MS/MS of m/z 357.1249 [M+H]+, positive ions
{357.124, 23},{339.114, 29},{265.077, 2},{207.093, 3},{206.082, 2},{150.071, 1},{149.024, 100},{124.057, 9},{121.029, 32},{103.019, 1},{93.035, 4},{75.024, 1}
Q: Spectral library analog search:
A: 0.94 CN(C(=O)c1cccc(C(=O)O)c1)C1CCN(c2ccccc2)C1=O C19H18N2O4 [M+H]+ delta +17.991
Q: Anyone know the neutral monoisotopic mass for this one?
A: 356.1172
Q: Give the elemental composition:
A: C19H17FN2O4
Q: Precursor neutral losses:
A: H2O (water) to 339.114
Q: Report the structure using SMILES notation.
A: CN(C(=O)c1cccc(C(=O)O)c1)C1CCN(c2ccccc2F)C1=O
Q: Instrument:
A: Bruker timsTOF Pro 2
Q: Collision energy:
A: stepped 20/40/60 eV
Q: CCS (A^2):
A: 185.2
